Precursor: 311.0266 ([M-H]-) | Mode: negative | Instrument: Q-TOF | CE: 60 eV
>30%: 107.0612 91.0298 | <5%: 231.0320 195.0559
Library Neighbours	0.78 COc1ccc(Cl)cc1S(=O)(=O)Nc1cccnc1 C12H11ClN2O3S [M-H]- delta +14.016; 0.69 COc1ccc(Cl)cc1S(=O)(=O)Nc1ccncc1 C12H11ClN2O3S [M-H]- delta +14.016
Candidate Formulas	C13H13ClN2O3S (+1.1 ppm), C10H17Cl2F3OS (+3.0 ppm), C11H12ClF3N2OS (+8.9 ppm); 91 CHNOPSFCl formulas within 10 ppm
Formula	C13H13ClN2O3S
Fragments	107.0612 C6H7N2-, 91.0298 C5H3N2-
Smiles	COc1ccc(Cl)cc1S(=O)(=O)Nc1cccc(C)n1
Name	5-chloro-2-methoxy-N-(6-methylpyridin-2-yl)benzene-1-sulfonamide
